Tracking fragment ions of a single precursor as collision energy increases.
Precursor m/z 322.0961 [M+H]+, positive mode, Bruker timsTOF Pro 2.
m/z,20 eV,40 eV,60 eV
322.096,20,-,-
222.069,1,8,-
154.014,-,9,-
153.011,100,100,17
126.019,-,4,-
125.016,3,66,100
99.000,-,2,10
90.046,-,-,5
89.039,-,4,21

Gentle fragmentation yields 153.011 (C8H6ClO+) as the main ion, while stronger fragmentation makes 125.016 (C7H6Cl+) the main ion.
Annotate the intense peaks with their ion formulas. 153.011 C8H6ClO+, 125.016 C7H6Cl+, 89.039 C7H5+. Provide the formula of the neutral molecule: C15H16ClN3O3. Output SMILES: Cc1c(Cl)cccc1C(=O)NC1COCC1Oc1cn[nH]c1. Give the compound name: 3-chloro-2-methyl-N-[(3S,4S)-4-(1H-pyrazol-4-yloxy)oxolan-3-yl]benzamide.
